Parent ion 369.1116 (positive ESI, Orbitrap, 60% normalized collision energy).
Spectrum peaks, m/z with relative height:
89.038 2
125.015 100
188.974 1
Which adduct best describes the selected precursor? [M+H]+. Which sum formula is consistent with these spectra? C19H17ClN4O2. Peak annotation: 125.015 C7H6Cl+. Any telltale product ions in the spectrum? 125.015 = chlorobenzyl. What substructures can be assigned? imide; benzene ring; aryl chloride. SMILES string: Cc1ccc(N2C(=O)C3N=NN(Cc4ccc(Cl)cc4)C3C2=O)cc1C.
